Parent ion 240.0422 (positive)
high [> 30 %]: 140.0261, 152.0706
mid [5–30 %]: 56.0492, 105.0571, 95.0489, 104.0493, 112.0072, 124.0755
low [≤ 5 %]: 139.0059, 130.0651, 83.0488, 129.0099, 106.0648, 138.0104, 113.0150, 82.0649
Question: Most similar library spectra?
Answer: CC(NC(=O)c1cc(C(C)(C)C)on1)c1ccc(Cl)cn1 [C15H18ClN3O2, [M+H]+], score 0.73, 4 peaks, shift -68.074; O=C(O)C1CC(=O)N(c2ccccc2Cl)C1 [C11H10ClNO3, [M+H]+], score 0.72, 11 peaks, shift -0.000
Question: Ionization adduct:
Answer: [M+H]+
Question: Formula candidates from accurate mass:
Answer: C11H10ClNO3 (0.0 ppm), C10H10NO4P (+0.7 ppm), C6H7F2N3O5 (-1.9 ppm), C9H6FN3O4 (+2.9 ppm); 12 CHNOPSFCl formulas within 5 ppm
Question: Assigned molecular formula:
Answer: C11H10ClNO3
Question: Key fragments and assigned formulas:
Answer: 140.0261 C7H7ClN+, 105.0571 C7H7N+, 56.0492 C3H6N+
Question: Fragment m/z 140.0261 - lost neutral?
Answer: C4H4O3
Question: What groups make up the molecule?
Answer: carboxylic acid, lactam, benzene ring, aryl chloride
Question: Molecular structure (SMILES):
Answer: O=C(O)C1CC(=O)N(c2ccc(Cl)cc2)C1
Question: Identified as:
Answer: 1-(4-chlorophenyl)-5-oxopyrrolidine-3-carboxylic acid
Question: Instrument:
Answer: Orbitrap ID-X
Question: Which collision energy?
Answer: NCE 60
